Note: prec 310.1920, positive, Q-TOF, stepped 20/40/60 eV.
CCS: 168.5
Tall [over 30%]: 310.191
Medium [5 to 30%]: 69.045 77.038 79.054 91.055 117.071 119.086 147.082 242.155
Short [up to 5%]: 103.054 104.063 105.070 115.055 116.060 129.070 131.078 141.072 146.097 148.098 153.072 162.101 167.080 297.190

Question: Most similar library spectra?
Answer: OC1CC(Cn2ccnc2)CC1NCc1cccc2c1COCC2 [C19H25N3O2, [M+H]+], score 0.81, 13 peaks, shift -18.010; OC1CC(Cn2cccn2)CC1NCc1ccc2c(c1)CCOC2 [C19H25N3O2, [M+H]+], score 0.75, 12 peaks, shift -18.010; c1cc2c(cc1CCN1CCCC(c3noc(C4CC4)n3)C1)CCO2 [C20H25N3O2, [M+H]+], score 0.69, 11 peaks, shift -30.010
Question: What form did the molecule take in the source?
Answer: [M+H-H2O]+
Question: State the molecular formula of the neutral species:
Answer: C19H25N3O2
Question: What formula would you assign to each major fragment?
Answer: 242.155 C16H20NO+; 147.082 C10H11O+; 119.086 C9H11+; 117.071 C9H9+; 91.055 C7H7+; 79.054 C6H7+; 77.038 C6H5+; 69.045 C3H5N2+
Question: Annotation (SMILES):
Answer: OC1CC(Cn2cccn2)CC1NCc1cccc2c1COCC2
